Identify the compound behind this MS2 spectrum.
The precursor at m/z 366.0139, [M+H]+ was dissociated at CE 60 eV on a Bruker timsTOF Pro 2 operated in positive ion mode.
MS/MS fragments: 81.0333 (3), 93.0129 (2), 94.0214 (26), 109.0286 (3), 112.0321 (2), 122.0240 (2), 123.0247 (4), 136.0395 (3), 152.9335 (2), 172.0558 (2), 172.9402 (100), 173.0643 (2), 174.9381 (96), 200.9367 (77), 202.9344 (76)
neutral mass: 365.0063
precursor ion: C16H14BrFNO3+
fragments: 172.9402 C6H3BrF+; 123.0247 C7H4FO+; 109.0286 C6H5O2+; 94.0214 C6H3F+
formula: C16H13BrFNO3
rdbe: 10
groups: amide; benzene ring; aryl fluoride; aryl bromide
smiles: c12cc(NC(=O)c3cc(F)ccc3Br)ccc1OCCCO2
